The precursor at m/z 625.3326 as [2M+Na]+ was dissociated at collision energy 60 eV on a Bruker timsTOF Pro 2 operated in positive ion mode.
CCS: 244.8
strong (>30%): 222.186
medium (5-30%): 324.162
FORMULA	C15H27NO3S
FRAGMENTS	222.186 C14H24NO+
SMILES	CC(CS(C)(=O)=O)N(C(=O)CC1CCCCC1)C1CC1
NAME	2-cyclohexyl-N-cyclopropyl-N-(1-methanesulfonylpropan-2-yl)acetamide
